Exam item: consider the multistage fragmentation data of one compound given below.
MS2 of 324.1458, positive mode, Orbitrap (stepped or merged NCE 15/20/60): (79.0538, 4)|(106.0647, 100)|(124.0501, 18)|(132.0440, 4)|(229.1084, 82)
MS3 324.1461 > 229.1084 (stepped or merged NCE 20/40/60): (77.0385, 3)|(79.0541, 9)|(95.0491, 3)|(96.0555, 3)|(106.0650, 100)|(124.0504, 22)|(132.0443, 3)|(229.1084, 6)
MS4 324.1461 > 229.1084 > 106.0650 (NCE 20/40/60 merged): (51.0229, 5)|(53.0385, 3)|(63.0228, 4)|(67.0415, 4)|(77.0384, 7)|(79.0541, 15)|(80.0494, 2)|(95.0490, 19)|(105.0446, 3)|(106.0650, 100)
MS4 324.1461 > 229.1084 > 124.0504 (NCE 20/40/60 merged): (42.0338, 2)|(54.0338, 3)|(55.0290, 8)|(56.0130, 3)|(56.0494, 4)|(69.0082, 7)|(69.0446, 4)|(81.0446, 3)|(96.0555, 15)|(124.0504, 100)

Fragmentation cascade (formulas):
C17H18N5O2+ -(C5H5NO)-> C12H13N4O+ -(C5H5N3O)-> C7H8N+
C17H18N5O2+ -(C5H5NO)-> C12H13N4O+ -(C7H7N)-> C5H6N3O+
1. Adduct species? [M+H]+
2. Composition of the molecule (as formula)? C17H17N5O2
3. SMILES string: N(C(=O)Nc1ccc(Cn2ccccc2=O)cc1)c1[nH]ncc1C
